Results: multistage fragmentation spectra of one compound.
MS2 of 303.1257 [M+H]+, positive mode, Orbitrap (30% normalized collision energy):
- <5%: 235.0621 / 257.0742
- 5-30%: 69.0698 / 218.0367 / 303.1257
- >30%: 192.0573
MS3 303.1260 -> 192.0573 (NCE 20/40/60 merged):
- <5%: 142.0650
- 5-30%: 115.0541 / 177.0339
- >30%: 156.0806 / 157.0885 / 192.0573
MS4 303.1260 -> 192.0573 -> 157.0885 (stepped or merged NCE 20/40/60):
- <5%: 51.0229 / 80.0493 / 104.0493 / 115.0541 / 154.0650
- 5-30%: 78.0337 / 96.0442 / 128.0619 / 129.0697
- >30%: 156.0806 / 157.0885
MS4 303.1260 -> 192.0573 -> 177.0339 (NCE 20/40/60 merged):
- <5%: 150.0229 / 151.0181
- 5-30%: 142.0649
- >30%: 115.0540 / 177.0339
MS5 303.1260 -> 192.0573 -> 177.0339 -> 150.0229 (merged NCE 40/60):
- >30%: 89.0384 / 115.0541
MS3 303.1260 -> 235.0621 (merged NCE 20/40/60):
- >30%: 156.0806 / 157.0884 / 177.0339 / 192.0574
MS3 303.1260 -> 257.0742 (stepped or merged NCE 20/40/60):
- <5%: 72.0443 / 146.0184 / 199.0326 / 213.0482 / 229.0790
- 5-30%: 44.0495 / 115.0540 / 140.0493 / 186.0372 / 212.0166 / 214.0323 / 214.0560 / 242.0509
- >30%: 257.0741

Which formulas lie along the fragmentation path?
C17H20ClN2O+ -(C6H9NO)-> C11H11ClN+ -(Cl)-> C11H11N+
C17H20ClN2O+ -(C6H9NO)-> C11H11ClN+ -(CH3)-> C10H8ClN+ -(CHN)-> C9H7Cl+
C17H20ClN2O+ -(C5H8)-> C12H12ClN2O+
C17H20ClN2O+ -(CH6N2)-> C16H14ClO+
Formula: C17H19ClN2O
Smiles: Cc1[nH]c(-c2ccc(Cl)cc2)cc1C(=O)NC1CCCC1
